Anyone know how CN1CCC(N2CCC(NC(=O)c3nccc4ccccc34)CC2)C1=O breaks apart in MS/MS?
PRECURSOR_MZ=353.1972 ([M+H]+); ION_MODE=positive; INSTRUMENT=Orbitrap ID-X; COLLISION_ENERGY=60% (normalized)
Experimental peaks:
strong (>30%): 127.087 99.092 58.065 110.096 44.050
medium (5-30%): 146.060 55.054 83.073
